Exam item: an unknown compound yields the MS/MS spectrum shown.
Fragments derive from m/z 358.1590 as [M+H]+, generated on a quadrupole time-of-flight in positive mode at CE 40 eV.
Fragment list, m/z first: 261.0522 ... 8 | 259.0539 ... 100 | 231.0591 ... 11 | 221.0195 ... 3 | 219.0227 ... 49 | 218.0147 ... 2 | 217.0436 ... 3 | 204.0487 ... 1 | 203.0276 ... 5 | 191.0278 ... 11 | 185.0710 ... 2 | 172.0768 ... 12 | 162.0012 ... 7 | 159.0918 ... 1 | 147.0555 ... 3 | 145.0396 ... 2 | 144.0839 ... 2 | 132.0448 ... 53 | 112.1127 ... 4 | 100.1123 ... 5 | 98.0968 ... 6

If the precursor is [M+H]+, then M = 358.1590 - 1.0073 = 357.1517 Da.
Accurate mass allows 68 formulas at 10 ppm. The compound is C19H23N3O2S (+1.8 ppm, 10 rings plus double bonds).
Interpretation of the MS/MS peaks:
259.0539 C13H11N2O2S+, loss of C6H13N
231.0591 C12H11N2OS+, loss of C7H13NO
191.0278 C9H7N2OS+, loss of C10H17NO
162.0012 C8H4NOS+, loss of C11H20N2O
98.0968 C6H12N+, loss of C13H12N2O2S
Top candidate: 2-{[2-(3-methylpiperidin-1-yl)-2-oxoethyl]sulfanyl}-3-(prop-2-en-1-yl)-3,4-dihydroquinazolin-4-one, C19H23N3O2S, SMILES C=CCn1c(SCC(=O)N2CCCC(C)C2)nc2ccccc2c1=O
